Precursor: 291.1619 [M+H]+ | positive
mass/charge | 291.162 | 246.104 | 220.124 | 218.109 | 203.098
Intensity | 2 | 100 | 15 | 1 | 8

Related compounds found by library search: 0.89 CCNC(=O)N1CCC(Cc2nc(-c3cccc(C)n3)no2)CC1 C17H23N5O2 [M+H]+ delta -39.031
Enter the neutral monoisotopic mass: 290.1543
Candidate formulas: C7H21ClF2N8 (+0.2 ppm), C15H19FN4O (+1.2 ppm), C14H26O4S (-1.9 ppm), C15H27FS2 (+2.8 ppm), C12H20F2N4O2 (-2.8 ppm); 7 CHNOPSFCl formulas within 5 ppm
Which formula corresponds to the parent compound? C15H19FN4O
Which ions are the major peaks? 246.104 C13H13FN3O+, 220.124 C12H15FN3+, 203.098 C12H12FN2+
Which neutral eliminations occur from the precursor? C2H7N (dimethylamine or ethylamine) to 246.104
Annotation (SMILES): CCNC(=O)N1CCC(c2nc3c(F)cccc3[nH]2)CC1
Instrument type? Orbitrap ID-X
CE: NCE 30
